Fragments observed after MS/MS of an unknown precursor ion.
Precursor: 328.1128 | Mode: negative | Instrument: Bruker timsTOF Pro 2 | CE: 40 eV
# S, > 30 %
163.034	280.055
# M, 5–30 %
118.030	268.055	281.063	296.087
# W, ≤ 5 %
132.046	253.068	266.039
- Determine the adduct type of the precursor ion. [M-H]-
- Molecular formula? C17H19N3O2S
- Write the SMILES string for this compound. COCC(Nc1ncnc2scc(C)c12)c1cccc(OC)c1
